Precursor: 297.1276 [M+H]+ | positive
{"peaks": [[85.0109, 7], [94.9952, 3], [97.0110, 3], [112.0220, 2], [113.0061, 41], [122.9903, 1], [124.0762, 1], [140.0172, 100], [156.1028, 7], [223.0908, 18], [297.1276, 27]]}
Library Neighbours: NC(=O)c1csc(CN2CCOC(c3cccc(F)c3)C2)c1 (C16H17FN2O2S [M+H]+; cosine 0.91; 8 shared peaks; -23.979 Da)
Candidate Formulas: C14H20N2O3S (+2.9 ppm), C17H16F4 (+5.1 ppm), C10H20N2O8 (-5.5 ppm), C15H13FN6 (+5.9 ppm), C9H18F2N6OS (-9.3 ppm); 32 CHNOPSFCl formulas within 10 ppm
Formula: C14H20N2O3S
Smiles: COC(=O)CC1CCCCN1Cc1cc(C(N)=O)cs1
Instrument: Bruker timsTOF Pro 2
Collision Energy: 20/40/60 eV combined
Ccs: 168.1
